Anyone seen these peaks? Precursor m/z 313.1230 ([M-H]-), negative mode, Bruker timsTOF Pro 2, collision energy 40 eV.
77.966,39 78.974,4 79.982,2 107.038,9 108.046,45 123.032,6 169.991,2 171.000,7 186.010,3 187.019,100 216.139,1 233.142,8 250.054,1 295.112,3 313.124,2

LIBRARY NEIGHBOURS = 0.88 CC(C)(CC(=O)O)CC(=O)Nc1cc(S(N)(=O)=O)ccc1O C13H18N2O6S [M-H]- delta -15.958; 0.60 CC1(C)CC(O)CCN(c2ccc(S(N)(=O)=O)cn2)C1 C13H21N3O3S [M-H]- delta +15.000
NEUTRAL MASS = 314.1300
FORMULA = C14H22N2O4S
FRAGMENTS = 187.019 C6H7N2O3S-; 108.046 C6H6NO-; 77.966 NO2S-
SMILES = CCCC(CCC)C(=O)Nc1cc(S(N)(=O)=O)ccc1O
